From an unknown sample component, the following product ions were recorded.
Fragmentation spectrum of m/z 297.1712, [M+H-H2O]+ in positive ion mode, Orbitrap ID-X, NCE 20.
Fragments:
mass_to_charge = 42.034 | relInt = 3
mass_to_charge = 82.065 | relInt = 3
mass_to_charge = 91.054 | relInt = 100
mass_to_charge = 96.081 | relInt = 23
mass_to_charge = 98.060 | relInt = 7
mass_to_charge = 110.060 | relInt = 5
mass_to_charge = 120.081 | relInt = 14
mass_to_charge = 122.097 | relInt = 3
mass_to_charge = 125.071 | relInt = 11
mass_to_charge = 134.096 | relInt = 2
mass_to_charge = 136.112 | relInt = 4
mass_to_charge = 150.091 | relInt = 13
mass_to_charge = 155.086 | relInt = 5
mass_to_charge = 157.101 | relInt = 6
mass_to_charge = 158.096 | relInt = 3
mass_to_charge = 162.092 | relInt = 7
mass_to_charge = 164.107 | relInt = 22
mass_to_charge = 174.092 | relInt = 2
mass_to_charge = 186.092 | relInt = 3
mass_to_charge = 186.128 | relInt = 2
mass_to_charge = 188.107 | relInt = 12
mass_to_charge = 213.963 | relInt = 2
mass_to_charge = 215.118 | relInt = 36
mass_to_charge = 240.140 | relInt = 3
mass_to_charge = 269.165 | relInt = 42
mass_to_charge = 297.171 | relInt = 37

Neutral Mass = 314.1743
Precursor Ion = C17H21N4O+
Fragments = 164.107 C10H14NO+, 96.081 C6H10N+, 91.054 C7H7+
Formula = C17H22N4O2
Rdbe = 9
Smiles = CC(C)(O)c1cn(CC2CC(=O)N(Cc3ccccc3)C2)nn1
Name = 1-benzyl-4-{[4-(2-hydroxypropan-2-yl)-1H-1,2,3-triazol-1-yl]methyl}pyrrolidin-2-one
